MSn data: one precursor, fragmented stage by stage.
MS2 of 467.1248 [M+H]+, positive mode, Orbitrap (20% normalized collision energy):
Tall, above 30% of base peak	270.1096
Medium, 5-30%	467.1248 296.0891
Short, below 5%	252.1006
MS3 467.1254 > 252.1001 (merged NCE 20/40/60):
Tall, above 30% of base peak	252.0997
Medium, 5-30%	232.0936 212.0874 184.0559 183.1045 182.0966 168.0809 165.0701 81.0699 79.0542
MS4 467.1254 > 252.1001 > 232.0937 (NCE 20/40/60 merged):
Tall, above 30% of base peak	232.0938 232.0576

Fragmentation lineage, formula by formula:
C22H22F3N2O4S+ -(C8H9NO4S)-> C14H13F3N+ -(FH)-> C14H12F2N+
{"formula": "C22H21F3N2O4S", "smiles": "FC(F)(F)c1ccccc1-c1c(C)c(C(=O)Nc2ccc(S(C)(=O)=O)cc2)cn1CCO", "name": "Esaxerenone"}
